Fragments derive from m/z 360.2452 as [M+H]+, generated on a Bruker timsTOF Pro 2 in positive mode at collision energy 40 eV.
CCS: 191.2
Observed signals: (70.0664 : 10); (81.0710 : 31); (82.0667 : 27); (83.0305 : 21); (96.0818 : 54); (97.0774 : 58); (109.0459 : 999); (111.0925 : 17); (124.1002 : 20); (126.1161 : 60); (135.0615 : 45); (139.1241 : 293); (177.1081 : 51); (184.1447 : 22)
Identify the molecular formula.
C21H30FN3O
Inferred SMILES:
O=C(CN1CCN(C2CC2)CC1)NC(c1ccc(F)cc1)C1CCCC1
